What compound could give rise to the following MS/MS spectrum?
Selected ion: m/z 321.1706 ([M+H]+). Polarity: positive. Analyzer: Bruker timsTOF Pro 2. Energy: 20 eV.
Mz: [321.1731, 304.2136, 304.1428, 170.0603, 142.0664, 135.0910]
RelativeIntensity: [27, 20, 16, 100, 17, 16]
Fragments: 170.0603 C11H8NO+; 142.0664 C10H8N+; 135.0910 C8H11N2+
Formula: C19H20N4O
Rdbe: 12
Smiles: C1CCCc2n[nH]c(CNC(=O)Cc3cccc4cccnc34)c21
